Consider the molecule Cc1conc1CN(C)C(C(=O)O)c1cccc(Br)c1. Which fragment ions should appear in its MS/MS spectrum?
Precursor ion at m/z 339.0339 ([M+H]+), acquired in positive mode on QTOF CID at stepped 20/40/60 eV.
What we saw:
Tall (30-100%) at m/z 134.037 [C8H6O2+],293.029 [C13H14BrN2O+].
Medium (5-30%) at m/z 78.048 [C6H6+],127.087 [C6H11N2O+],209.992 [C9H9BrN+],255.997 [C10H11BrNO2+],339.034 [C14H16BrN2O3+].
CCS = 167.6
